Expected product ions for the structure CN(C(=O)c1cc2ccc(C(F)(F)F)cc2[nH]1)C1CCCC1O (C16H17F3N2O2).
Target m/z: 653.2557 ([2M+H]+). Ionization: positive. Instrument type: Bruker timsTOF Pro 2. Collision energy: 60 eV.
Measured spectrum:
67.0548:2 96.0812:8 98.0967:100 114.0920:16 116.1061:11
